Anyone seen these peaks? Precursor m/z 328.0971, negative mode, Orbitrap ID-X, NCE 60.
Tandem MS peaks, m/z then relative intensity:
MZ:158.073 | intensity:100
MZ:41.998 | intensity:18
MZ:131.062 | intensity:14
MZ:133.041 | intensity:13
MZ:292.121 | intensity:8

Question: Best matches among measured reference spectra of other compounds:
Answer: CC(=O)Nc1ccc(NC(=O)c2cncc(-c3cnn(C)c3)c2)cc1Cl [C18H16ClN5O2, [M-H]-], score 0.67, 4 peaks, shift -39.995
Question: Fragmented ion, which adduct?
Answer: [M+Cl]-
Question: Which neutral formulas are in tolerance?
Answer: C16H15N5O (+0.1 ppm), C13H24FNOS2 (-2.2 ppm), C13H16FN5O2 (-3.8 ppm); 11 CHNOPSFCl formulas within 5 ppm
Question: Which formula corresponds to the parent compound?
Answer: C16H15N5O
Question: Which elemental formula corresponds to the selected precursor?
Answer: C16H15ClN5O-
Question: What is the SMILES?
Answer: Cc1cc(NC(=O)c2cncc(-c3cnn(C)c3)c2)ccn1
